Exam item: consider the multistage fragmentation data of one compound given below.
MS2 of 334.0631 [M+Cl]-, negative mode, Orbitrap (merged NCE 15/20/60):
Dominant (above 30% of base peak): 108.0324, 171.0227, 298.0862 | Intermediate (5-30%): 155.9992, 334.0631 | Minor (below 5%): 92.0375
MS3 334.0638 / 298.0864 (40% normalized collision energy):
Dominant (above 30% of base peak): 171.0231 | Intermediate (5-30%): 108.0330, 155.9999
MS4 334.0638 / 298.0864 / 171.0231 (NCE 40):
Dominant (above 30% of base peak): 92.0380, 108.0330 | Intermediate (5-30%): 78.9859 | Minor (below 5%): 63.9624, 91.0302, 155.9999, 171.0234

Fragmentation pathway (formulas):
C12H17ClN3O4S-, minus ClH gives C12H16N3O4S-, minus C6H9NO2 gives C6H7N2O2S-
1. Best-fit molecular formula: C12H17N3O4S
2. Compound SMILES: O=S(C)(=O)c1ccc(NC(=O)NC2CCOCC2)cn1
3. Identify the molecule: 3-(6-methanesulfonylpyridin-3-yl)-1-(oxan-4-yl)urea
